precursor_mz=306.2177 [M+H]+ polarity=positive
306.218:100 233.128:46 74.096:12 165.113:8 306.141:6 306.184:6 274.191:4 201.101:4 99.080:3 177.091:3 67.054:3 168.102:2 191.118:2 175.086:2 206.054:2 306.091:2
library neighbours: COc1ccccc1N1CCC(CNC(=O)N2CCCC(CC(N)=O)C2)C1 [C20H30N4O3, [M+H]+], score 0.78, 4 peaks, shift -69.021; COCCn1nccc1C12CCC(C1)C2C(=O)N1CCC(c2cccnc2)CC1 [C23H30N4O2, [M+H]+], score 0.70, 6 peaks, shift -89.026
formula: C17H27N3O2
fragments: 274.191 C16H24N3O+; 233.128 C13H17N2O2+; 201.101 C12H13N2O+; 99.080 C6H11O+; 74.096 C4H12N+
smiles: CCN(CC)C(=O)C1C2CCC1(c1ccnn1CCOC)C2
name: N,N-diethyl-1-[1-(2-methoxyethyl)-1H-pyrazol-5-yl]bicyclo[2.1.1]hexane-5-carboxamide
instrument: Orbitrap ID-X
collision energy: NCE 20
